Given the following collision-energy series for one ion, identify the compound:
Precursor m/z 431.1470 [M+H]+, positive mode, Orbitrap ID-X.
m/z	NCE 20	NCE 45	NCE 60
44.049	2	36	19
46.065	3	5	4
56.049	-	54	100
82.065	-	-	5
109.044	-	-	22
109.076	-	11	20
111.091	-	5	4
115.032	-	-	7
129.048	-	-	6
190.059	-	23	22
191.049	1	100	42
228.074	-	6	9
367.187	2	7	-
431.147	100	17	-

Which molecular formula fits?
C17H21F3N6O2S
Annotated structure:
CCn1cc(S(=O)(=O)N2CC3CN(c4nccc(C(F)(F)F)n4)CC3C2)nc1C
